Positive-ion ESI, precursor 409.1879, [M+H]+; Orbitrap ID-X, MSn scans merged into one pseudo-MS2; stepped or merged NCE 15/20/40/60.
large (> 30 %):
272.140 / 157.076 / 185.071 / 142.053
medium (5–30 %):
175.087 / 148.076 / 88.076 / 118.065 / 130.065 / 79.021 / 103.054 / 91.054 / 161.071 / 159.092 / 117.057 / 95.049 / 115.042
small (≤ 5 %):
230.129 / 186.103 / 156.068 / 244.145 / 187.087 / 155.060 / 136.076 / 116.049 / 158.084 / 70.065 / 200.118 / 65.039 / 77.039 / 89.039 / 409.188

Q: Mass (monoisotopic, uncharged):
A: 408.1798
Q: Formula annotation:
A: C22H24N4O4
Q: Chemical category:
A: Pyridopyrimidines
Q: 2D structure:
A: Cc1cc(C(C)Nc2ccccc2C(=O)O)c2nc(N3CCOCC3)cc(=O)n2c1
